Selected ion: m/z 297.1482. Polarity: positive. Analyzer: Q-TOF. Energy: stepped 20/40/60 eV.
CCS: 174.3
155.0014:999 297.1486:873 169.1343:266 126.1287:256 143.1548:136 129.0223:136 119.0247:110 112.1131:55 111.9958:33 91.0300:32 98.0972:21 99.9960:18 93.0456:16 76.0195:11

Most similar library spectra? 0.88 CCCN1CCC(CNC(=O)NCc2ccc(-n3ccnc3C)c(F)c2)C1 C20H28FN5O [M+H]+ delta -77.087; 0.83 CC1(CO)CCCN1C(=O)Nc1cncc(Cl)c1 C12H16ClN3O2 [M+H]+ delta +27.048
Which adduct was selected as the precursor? [M+H]+
Molecular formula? C14H21ClN4O
Which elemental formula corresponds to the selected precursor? C14H22ClN4O+
Tentative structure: CN1CCC(C)(CNC(=O)Nc2cncc(Cl)c2)CC1
